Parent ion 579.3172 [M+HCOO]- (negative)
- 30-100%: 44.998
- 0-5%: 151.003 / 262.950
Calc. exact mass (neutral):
534.3193
Best-fit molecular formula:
C30H46O8
For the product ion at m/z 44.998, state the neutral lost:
C30H46O8
Q: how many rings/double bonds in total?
8
Superclass/class:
Lipids and lipid-like molecules > Steroids and steroid derivatives
Natural-product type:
Terpenoids / Steroids
Deduced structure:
COC1CC(OC2CCC3(C)C4CCC5(C)C(C6=CC(=O)OC6)CCC5(O)C4CCC3(O)C2)OC(C)C1O
Compound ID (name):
Periplocymarin
What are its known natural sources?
Periploca sepium, Strophanthus kombe, Strophanthus eminii and others
Which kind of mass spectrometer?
Orbitrap ID-X
Which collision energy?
NCE 60
